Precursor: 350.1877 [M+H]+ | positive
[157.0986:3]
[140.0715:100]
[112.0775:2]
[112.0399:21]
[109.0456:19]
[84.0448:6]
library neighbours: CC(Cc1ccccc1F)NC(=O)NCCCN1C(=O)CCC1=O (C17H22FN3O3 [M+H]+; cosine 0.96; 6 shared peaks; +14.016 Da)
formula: C18H24FN3O3
groups: imide; urea; benzene ring; aryl fluoride
smiles: O=C1CCC(=O)N1CCCNC(=O)NCC(C)(C)c1ccccc1F
name: 3-[3-(2,5-dioxopyrrolidin-1-yl)propyl]-1-[2-(2-fluorophenyl)-2-methylpropyl]urea
instrument: Bruker timsTOF Pro 2
collision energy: 40 eV
ccs: 182.3
